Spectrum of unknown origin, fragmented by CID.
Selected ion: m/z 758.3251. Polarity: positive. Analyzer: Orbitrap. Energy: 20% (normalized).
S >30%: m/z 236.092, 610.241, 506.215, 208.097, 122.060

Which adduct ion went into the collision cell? [M+NH4]+. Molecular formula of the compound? C37H48N4O8S2. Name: Odevixibat. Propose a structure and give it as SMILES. CCCCC1(CCCC)CN(c2ccccc2)c2cc(SC)c(OCC(=O)NC(C(=O)NC(CC)C(=O)O)c3ccc(O)cc3)cc2S(=O)(=O)N1.
